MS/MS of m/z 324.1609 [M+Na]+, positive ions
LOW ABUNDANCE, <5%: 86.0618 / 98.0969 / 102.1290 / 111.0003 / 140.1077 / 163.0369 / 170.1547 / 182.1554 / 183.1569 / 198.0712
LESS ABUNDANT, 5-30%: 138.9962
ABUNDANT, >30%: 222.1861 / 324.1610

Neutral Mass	301.1712
Candidate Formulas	C13H21F2N5O (+0.9 ppm), C15H25ClFN3 (-1.4 ppm), C15H27NO3S (+1.7 ppm), C10H22F3N5O2 (-2.9 ppm), C13H26F3NOS (+9.8 ppm); 12 CHNOPSFCl formulas within 10 ppm
Formula	C15H27NO3S
Fragments	222.1861 C14H24NO+, 140.1077 C8H14NO+
Groups	amide; sulfone
Smiles	CC(CS(C)(=O)=O)N(C(=O)CC1CCCCC1)C1CC1
Instrument	Bruker timsTOF Pro 2
Collision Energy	stepped 20/40/60 eV
Ccs	179.6
